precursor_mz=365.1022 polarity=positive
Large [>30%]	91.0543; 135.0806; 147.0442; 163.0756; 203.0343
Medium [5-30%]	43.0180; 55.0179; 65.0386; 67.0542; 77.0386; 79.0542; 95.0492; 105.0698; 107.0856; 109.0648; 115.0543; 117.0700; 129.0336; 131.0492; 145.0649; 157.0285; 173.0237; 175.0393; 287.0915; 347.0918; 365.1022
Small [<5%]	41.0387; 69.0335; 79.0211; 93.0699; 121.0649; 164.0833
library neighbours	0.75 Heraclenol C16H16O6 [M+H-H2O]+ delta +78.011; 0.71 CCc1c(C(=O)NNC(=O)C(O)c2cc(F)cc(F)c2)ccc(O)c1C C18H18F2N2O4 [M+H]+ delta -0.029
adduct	[M+H-H2O]+
formula	C21H18O7
fragments	203.0343 C11H7O4+, 163.0756 C10H11O2+, 147.0442 C9H7O2+, 135.0806 C9H11O+, 91.0543 C7H7+
smiles	CC1=CC(CC2(C)OC2COc2c3occc3cc3ccc(=O)oc23)OC1=O
name	2',3'-Epoxyindicolactone
instrument	Orbitrap ID-X, MSn scans merged into one pseudo-MS2
collision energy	stepped or merged NCE 15/20/40/60
